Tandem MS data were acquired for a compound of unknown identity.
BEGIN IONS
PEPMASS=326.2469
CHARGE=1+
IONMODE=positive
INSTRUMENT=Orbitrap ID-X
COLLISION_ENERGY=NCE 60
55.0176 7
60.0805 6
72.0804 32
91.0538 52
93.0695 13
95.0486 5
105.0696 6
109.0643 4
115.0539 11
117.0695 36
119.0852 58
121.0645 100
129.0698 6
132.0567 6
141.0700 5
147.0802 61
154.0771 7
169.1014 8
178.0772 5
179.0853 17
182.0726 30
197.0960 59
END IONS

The [M+H]+ assignment implies a neutral mass of 326.2469 - 1.0073 = 325.2396 Da.
Entry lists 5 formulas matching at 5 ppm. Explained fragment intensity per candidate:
C17H31F4N +1.1 ppm, 7%
C12H29F2N7O -1.7 ppm, 18%
C15H28FN7 +1.8 ppm, 39%
C22H31NO -2.9 ppm, 96%
C14H33ClFN5 -3.8 ppm, 48%
Top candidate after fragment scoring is C22H31NO at -2.9 ppm with RDBE 8.
Top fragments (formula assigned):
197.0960 C14H13O+, loss of C8H19N
147.0802 C10H11O+, loss of C12H21N
121.0645 C8H9O+, loss of C14H23N
119.0852 C9H11+, loss of C13H21NO
91.0538 C7H7+, loss of C15H25NO; benzyl/tropylium
Output: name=tolterodine; formula=C22H31NO; smiles=Cc1ccc(O)c(C(CCN(C(C)C)C(C)C)c2ccccc2)c1
